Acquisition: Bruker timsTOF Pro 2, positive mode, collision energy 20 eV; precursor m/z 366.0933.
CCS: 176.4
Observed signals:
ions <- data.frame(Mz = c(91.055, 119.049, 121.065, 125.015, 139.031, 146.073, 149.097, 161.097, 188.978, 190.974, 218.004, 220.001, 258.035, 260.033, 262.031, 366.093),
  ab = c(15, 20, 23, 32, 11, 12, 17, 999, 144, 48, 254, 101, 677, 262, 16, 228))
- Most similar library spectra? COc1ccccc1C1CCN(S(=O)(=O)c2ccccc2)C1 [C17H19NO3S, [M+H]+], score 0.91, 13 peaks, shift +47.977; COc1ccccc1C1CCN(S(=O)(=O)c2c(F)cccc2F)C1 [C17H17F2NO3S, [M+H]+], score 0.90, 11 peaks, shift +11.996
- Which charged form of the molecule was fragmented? [M+H]+
- From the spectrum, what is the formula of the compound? C18H20ClNO3S
- Main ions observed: 258.035 C11H13ClNO2S+; 218.004 C8H9ClNO2S+; 161.097 C11H13O+
- Structure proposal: COc1ccccc1C1CCN(S(=O)(=O)c2cc(Cl)ccc2C)C1
